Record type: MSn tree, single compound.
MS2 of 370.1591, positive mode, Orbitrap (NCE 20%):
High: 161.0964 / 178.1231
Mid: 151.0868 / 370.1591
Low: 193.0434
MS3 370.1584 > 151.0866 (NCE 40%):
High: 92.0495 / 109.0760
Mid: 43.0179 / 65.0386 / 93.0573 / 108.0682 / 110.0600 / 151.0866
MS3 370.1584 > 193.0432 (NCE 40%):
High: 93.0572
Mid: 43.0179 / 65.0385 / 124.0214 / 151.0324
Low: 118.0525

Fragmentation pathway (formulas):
C20H24N3O2S+ -(C12H13NOS)-> C8H11N2O+
C20H24N3O2S+ -(C11H15NO)-> C9H9N2OS+
{"adduct": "[M+H]+", "formula": "C20H23N3O2S", "name": "Tenovin-1", "smiles": "CC(=O)Nc1ccc(NC(=S)NC(=O)c2ccc(C(C)(C)C)cc2)cc1"}
